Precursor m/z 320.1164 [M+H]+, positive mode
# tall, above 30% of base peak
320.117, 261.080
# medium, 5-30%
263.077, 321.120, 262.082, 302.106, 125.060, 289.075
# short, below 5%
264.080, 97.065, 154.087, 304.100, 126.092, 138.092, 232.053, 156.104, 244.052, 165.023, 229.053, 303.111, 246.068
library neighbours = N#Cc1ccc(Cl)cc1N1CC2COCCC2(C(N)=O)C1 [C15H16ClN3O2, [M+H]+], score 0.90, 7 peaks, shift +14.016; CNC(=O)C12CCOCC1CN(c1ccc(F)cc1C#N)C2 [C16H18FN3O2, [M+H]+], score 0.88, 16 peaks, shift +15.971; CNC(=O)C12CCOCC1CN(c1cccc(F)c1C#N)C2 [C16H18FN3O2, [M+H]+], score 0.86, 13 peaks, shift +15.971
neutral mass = 319.1088
candidate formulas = C8H20Cl2FN7O (+0.3 ppm), C16H18ClN3O2 (+1.2 ppm), C12H11F2N9 (-4.5 ppm), C12H22N3O3PS (-8.9 ppm); 55 CHNOPSFCl formulas within 10 ppm
formula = C16H18ClN3O2
precursor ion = C16H19ClN3O2+
fragments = 302.106 C16H17ClN3O+; 261.080 C14H14ClN2O+; 125.060 C7H9O2+
smiles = CNC(=O)C12CCOCC1CN(c1cc(Cl)ccc1C#N)C2
name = (3aR,7aR)-2-(5-chloro-2-cyanophenyl)-N-methyl-octahydropyrano[3,4-c]pyrrole-7a-carboxamide
instrument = Bruker timsTOF Pro 2
collision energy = 20 eV
ccs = 171.0
